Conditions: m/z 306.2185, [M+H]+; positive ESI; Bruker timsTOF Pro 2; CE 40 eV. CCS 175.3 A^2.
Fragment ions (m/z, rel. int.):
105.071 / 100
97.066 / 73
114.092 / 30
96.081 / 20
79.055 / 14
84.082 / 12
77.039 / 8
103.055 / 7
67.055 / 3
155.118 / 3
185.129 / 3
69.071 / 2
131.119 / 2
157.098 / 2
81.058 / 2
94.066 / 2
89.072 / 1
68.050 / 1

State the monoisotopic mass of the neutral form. 305.2103. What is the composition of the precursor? C17H28N3O2+. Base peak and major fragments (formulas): 114.092 C6H12NO+; 105.071 C8H9+; 97.066 C6H9O+; 96.081 C6H10N+; 79.055 C6H7+. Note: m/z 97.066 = C6H9O+. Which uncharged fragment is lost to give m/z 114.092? C11H16N2O. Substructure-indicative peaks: 77.039 = phenyl. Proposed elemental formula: C17H27N3O2. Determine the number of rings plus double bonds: 6. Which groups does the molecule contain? secondary amine; urea; benzene ring. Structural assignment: CC(NC1(CNC(=O)NCC)CCOCC1)c1ccccc1.
